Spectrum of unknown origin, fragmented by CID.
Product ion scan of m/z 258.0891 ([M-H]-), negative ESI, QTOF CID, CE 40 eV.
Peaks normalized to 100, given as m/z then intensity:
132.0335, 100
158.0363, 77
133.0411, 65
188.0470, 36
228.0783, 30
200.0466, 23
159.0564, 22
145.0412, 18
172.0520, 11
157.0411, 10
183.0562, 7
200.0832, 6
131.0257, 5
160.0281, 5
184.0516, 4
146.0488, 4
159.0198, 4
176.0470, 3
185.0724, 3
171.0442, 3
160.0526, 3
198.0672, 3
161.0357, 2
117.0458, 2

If [M-H]- is correct, the neutral compound is 258.0891 + 1.0073 = 259.0964 Da.
Only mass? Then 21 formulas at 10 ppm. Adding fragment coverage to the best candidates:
C6H19ClN5O2P -0.4 ppm, 89%
C13H13N3O3 +2.6 ppm, 100%
C8H14ClN7O +5.9 ppm, 75%
C7H14N7O2P +6.6 ppm, 100%
Result: C13H13N3O3 (+2.6 ppm, RDBE 9). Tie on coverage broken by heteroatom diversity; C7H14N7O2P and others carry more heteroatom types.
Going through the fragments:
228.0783 C12H10N3O2-, loss of formaldehyde (CH2O)
188.0470 C9H6N3O2-, loss of C4H6O
158.0363 C8H4N3O-, loss of C5H8O2
133.0411 C7H5N2O-, loss of C6H7NO2
132.0335 C7H4N2O-, loss of C6H8NO2
Candidate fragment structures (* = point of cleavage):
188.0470 *CN(*)C(=O)c1ccc2[nH]c(=O)[nH]c2c1
133.0411 *c1ccc2[nH]c(=O)[nH]c2c1
132.0335 *c1ccc2[nH]c(=O)[nH]c2c1
We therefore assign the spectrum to c12ccc(C(=O)N3CCC34COC4)cc1[nH]c(=O)[nH]2, a compound of formula C13H13N3O3.
